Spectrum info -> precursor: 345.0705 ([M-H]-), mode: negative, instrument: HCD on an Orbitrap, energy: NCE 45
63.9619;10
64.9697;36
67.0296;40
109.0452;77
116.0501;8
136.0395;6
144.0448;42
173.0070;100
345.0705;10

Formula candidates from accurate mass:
C12H16ClFN6OS (-0.3 ppm), C10H23N2O5PS2 (-2.4 ppm), C17H15FN2O3S (-2.8 ppm), C10H20FN2O6PS (+4.1 ppm), C11H14N4O9 (+4.9 ppm); 60 CHNOPSFCl formulas within 5 ppm
Which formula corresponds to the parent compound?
C17H15FN2O3S
Propose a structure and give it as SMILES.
Cc1cc(F)ccc1S(=O)(=O)NCc1cccnc1-c1ccco1
